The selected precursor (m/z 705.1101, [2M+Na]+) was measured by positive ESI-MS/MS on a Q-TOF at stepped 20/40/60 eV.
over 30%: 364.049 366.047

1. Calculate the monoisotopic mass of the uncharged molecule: 341.0601
2. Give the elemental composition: C14H16ClN3O3S
3. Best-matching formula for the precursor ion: C28H32Cl2N6NaO6S2+
4. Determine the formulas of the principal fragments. 364.049 C14H16ClN3NaO3S+
